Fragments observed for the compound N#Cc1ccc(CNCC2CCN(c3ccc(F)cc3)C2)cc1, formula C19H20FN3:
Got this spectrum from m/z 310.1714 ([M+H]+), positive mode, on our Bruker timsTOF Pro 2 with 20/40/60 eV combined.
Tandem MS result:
89.039 111
95.029 96
109.045 24
116.050 639
122.040 243
124.056 169
136.056 48
145.076 100
148.056 93
150.072 120
161.064 47
162.072 153
164.087 75
176.087 305
177.095 330
178.103 935
194.122 94
310.172 999
Collision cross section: 173.9
